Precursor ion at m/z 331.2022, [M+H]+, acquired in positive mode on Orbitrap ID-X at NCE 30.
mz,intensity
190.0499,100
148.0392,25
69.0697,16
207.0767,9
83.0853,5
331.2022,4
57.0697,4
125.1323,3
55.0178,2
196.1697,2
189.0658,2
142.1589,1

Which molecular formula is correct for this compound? C19H26N2O3
Annotated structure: CC1CC(NC(=O)CCn2c(=O)oc3ccccc32)CC(C)(C)C1
